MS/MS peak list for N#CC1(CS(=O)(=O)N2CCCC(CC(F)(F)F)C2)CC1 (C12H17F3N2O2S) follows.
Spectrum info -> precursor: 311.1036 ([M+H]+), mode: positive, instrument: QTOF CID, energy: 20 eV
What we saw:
BEGIN PEAKS
80.0498(15) <C5H6N+>
166.0841(100) <C7H11F3N+>
168.0995(15) <C7H13F3N+>
180.0996(10)
214.0511(10) <C7H11F3NOS+>
247.1420(34)
311.1043(8) <C12H18F3N2O2S+>
END PEAKS
